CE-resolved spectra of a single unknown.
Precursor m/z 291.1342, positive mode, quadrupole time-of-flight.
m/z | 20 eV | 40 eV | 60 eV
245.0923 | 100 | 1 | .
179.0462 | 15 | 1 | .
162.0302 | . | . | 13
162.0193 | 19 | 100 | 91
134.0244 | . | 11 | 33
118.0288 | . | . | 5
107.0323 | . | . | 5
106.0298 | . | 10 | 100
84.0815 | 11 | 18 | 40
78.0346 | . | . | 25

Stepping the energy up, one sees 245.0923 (C13H13N2O3+) lose its lead to 106.0298 (C6H4NO+).
ADDUCT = [M+H]+
FRAGMENTS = 245.0923 C13H13N2O3+; 179.0462 C8H7N2O3+; 162.0193 C8H4NO3+; 134.0244 C7H4NO2+; 106.0298 C6H4NO+; 84.0815 C5H10N+; 78.0346 C5H4N+
FORMULA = C15H18N2O4
SMILES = CCOC1CCCC1NC(=O)c1cccc2oc(=O)[nH]c12
